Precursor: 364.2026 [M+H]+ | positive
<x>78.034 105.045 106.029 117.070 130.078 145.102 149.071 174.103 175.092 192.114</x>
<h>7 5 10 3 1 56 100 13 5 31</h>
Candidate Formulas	C15H30F4NO2P (+0.8 ppm), C13H27FN7O2P (+1.5 ppm), C22H25N3O2 (+1.8 ppm), C19H29N3O2S (-7.5 ppm), C16H30ClN3O4 (+7.8 ppm); 43 CHNOPSFCl formulas within 10 ppm
Formula	C22H25N3O2
Groups	amide; benzene ring; pyridine; piperazine
Smiles	O=C(Cc1ccc2c(c1)CCCC2)N1CCN(C(=O)c2ccccn2)CC1
Instrument	Bruker timsTOF Pro 2
Collision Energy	40 eV
Ccs	180.8
